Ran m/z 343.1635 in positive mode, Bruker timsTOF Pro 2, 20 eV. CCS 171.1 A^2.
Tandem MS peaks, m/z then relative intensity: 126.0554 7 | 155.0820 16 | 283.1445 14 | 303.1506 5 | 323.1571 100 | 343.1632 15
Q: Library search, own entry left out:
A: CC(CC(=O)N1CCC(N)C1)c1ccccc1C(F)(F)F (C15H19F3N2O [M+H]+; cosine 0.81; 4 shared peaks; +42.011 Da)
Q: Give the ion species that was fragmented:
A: [M+H]+
Q: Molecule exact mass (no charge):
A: 342.1555
Q: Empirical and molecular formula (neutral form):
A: C17H21F3N2O2
Q: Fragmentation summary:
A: 323.1571 C17H21F2N2O2+; 303.1506 C17H20FN2O2+; 283.1445 C17H19N2O2+; 155.0820 C7H11N2O2+; 126.0554 C6H8NO2+
Q: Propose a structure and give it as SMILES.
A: CC(C)(CNC(=O)C1CCNC(=O)C1)c1ccc(C(F)(F)F)cc1
